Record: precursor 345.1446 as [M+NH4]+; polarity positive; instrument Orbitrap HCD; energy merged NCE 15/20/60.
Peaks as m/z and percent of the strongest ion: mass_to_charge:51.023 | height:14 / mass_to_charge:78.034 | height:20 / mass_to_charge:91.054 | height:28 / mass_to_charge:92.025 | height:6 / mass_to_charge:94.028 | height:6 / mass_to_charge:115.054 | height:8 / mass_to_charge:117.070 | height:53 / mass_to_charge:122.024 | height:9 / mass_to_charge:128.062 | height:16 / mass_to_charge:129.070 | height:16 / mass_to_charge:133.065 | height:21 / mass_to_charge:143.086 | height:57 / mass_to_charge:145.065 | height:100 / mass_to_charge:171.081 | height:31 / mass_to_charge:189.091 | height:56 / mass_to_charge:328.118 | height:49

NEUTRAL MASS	327.1107
FRAGMENTS	328.118 C18H18NO5+; 189.091 C12H13O2+; 145.065 C10H9O+; 143.086 C11H11+; 117.070 C9H9+
NEUTRAL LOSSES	H3N (ammonia from the adduct) to 328.118
DIAGNOSTIC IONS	91.054 = benzyl/tropylium
FORMULA	C18H17NO5
RDBE	11
CLASS	Benzene and substituted derivatives / Nitrobenzenes
GROUPS	lactone; nitro; benzene ring
SMILES	O=C1OC(COc2ccccc2[N+](=O)[O-])CC1Cc1ccccc1
NAME	3BDO
